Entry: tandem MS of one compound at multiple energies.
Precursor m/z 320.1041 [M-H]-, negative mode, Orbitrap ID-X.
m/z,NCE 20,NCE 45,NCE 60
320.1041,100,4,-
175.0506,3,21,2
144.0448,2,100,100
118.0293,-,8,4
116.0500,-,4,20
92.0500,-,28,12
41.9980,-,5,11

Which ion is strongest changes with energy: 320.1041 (C18H14N3O3-) at the low end, 144.0448 (C9H6NO-) at the high end.
Determine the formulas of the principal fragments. 175.0506 C9H7N2O2-; 144.0448 C9H6NO-; 116.0500 C8H6N-; 92.0500 C6H6N-; 41.9980 CNO-. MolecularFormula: C18H15N3O3. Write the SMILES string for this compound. CNC(=O)c1cccc(NC(=O)c2cc3ccccc3[nH]c2=O)c1.
